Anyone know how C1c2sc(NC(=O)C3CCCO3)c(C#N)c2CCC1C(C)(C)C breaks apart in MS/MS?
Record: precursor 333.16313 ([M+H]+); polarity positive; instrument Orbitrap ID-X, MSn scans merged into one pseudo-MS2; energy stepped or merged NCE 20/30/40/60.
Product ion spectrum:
| m/z | rel. int. |
|---|---|
| 55.05403 | 165 |
| 59.04882 | 36 |
| 63.02293 | 62 |
| 90.03380 | 190 |
| 106.99496 | 40 |
| 134.00578 | 244 |
| 152.01630 | 43 |
| 162.00070 | 663 |
| 179.02731 | 23 |
| 191.02727 | 138 |
| 219.05875 | 999 |
| 233.07459 | 67 |
| 273.10625 | 336 |
| 291.11715 | 79 |
| 333.16522 | 163 |
